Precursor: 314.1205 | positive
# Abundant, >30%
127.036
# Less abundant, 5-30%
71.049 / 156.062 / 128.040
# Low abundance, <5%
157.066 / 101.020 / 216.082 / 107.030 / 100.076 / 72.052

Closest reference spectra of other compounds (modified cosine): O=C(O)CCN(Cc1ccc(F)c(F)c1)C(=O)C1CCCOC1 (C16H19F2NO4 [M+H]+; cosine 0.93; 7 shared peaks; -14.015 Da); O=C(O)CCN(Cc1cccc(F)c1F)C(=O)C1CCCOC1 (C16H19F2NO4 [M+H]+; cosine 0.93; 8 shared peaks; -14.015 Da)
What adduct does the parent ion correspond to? [M+H]+
Monoisotopic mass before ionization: 313.1126
Which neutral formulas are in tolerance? C9H21FN5O2PS (-1.7 ppm), C15H17F2NO4 (+2.1 ppm), C13H19F4NOS (+2.8 ppm); 43 CHNOPSFCl formulas within 10 ppm
What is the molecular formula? C15H17F2NO4
Neutral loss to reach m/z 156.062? C7H10O4
Notes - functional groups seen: carboxylic acid; amide; benzene ring; aryl fluoride
Putative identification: 3-{N-[(2,3-difluorophenyl)methyl]-1-(oxolan-2-yl)formamido}propanoic acid
SMILES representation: c1(CN(CCC(=O)O)C(=O)C2CCCO2)cccc(F)c1F
Which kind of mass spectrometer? Bruker timsTOF Pro 2
Energy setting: 40 eV
CCS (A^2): 164.5
